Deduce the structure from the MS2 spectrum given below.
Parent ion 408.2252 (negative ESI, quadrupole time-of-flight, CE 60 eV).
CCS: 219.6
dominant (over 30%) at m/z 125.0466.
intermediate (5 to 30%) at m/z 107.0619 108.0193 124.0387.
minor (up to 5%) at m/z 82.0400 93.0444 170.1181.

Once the [M+HCOO]- adduct is accounted for, M = 408.2252 - 44.9982 = 363.2270 Da.
Of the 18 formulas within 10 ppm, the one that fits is C18H29N5O3 (-0.1 ppm, RDBE 7).
Major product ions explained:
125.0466 C4H5N4O-, loss of C15H25NO4
124.0387 C6H6NO2-, loss of C13H24N4O3
108.0193 C4H2N3O-, loss of C15H28N2O4
107.0619 C6H7N2-, loss of C13H23N3O5
82.0400 C3H4N3-, loss of C16H26N2O5
Identified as 5-amino-1-[1-(2-propyloxane-4-carbonyl)piperidin-4-yl]-1H-imidazole-4-carboxamide (C18H29N5O3); SMILES: CCCC1CC(C(=O)N2CCC(n3cnc(C(N)=O)c3N)CC2)CCO1
